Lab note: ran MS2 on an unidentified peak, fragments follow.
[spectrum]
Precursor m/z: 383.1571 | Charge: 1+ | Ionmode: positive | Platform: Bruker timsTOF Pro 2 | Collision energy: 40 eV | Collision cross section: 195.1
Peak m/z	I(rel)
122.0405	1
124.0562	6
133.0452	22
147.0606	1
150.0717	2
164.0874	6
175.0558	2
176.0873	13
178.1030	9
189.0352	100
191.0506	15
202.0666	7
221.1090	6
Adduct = [M+H]+
Neutral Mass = 382.1493
Fragments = 191.0506 C11H8FO2+, 189.0352 C11H6FO2+, 133.0452 C9H6F+
Formula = C22H20F2N2O2
Smiles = O=C(NCC1CCN(c2ccc(F)cc2)C1)c1ccc(-c2ccccc2F)o1
